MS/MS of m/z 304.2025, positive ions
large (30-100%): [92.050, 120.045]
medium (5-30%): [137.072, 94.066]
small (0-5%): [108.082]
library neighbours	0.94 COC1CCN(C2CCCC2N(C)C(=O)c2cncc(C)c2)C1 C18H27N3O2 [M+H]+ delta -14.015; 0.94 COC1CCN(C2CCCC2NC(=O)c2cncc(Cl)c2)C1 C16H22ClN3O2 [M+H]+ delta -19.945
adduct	[M+H]+
candidate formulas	C17H25N3O2 (+1.8 ppm), C12H26ClN7 (+4.6 ppm), C12H25F4N3O (+6.1 ppm); 10 CHNOPSFCl formulas within 10 ppm
formula	C17H25N3O2
groups	amide, methoxy, tertiary amine, pyridine, pyrrolidine
smiles	COC1CCN(C2CCCC2NC(=O)c2cnccc2C)C1
instrument	Bruker timsTOF Pro 2
collision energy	60 eV
ccs	174.5
